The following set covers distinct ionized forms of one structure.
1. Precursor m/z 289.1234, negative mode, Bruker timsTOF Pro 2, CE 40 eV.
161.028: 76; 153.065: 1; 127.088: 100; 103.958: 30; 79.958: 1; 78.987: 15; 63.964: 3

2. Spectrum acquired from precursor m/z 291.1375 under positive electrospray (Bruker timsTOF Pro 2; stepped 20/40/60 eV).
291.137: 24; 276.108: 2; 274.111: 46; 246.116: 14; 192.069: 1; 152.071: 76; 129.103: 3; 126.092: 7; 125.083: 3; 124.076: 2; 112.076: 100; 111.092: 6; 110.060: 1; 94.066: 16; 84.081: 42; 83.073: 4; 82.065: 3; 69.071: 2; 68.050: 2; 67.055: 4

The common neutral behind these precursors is 290.1307 from 289.1234 as [M-H]-, 290.1302 from 291.1375 as [M+H]+.
{"formula": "C12H22N2O4S", "fragments": "from the [M+H]+ precursor, 274.111 C12H20NO4S+, 152.071 C8H10NO2+, 112.076 C6H10NO+, 94.066 C6H8N+, 84.081 C5H10N+", "smiles": "O=S(=O)(CC(=O)N1CCCC(C(N)=O)C1)CC(C)C"}
